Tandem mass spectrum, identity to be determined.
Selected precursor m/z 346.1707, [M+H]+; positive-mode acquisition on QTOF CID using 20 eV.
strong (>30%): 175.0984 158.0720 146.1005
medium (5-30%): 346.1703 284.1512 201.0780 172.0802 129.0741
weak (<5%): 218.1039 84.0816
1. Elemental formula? C17H23N5OS
2. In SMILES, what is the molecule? CCSC1CCC(NC(=O)NCc2cccc(-n3cncn3)c2)C1
3. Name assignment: 3-[3-(ethylsulfanyl)cyclopentyl]-1-{[3-(1H-1,2,4-triazol-1-yl)phenyl]methyl}urea
